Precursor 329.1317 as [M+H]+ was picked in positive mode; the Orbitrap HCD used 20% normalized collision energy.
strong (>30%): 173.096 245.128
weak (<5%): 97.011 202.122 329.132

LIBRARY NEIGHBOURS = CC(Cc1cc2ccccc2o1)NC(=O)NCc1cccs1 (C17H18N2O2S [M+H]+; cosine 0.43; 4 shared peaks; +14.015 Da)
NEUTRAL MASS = 328.1245
CANDIDATE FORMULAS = C18H20N2O2S (-0.4 ppm), C10H24N4O4S2 (+1.6 ppm), C12H23Cl2FN4O (+3.4 ppm), C11H23ClFN4O2P (+4.0 ppm), C13H15F3N6O (-4.6 ppm); 28 CHNOPSFCl formulas within 5 ppm
FORMULA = C18H20N2O2S
GROUPS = urea; benzene ring; thiophene
SMILES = Cc1cc2c(cc1C)C1CC(C)(O2)N(Cc2cccs2)C(=O)N1
